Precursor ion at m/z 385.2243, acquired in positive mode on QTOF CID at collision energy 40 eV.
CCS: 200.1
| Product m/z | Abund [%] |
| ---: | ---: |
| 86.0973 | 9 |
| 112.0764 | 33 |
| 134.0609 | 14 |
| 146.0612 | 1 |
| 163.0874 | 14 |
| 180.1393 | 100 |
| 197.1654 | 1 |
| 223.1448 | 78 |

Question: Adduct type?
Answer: [M+H]+
Question: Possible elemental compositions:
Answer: C16H31F3N4OS (-0.1 ppm), C18H37FO3S2 (+0.5 ppm), C13H30ClFN8O2 (+1.5 ppm), C21H28N4O3 (+2.3 ppm), C20H32O7 (+5.8 ppm); 59 CHNOPSFCl formulas within 10 ppm
Question: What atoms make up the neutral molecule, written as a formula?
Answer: C21H28N4O3
Question: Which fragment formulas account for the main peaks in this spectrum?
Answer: 223.1448 C12H19N2O2+; 180.1393 C11H18NO+; 163.0874 C9H11N2O+; 134.0609 C8H8NO+; 112.0764 C6H10NO+
Question: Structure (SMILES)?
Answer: O=C(NCCc1noc2ccccc12)NC1CCC(C(=O)N2CCCCC2)C1
